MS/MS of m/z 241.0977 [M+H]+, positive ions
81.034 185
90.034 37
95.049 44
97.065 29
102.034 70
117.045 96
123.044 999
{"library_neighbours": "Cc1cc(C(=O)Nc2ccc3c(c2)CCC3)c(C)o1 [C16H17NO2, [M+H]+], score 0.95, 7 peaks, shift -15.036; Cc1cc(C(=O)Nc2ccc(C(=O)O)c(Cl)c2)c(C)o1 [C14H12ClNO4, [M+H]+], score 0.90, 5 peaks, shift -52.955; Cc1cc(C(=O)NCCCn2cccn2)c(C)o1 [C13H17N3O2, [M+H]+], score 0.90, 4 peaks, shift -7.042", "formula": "C14H12N2O2", "precursor_ion": "C14H13N2O2+", "fragments": "123.044 C7H7O2+, 117.045 C7H5N2+, 102.034 C7H4N+, 95.049 C6H7O+, 81.034 C5H5O+", "groups": "amide; nitrile; benzene ring; furan", "smiles": "c1c(C)oc(C)c1C(=O)Nc1cccc(C#N)c1", "instrument": "Bruker timsTOF Pro 2", "collision_energy": "40 eV", "ccs": "160.0"}
